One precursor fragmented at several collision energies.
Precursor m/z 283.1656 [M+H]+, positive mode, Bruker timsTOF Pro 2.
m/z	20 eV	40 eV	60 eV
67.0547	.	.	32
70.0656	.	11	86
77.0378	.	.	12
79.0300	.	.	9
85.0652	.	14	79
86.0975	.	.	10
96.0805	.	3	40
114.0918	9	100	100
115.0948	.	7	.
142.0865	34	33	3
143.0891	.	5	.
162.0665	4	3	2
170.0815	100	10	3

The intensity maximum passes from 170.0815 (C8H12NO3+) at low energy to 114.0918 (C6H12NO+) at high energy.
From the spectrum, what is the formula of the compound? C14H22N2O4
Which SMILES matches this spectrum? O=C(CN1CCCCC(O)C1=O)N1CC2(CCOC2)C1
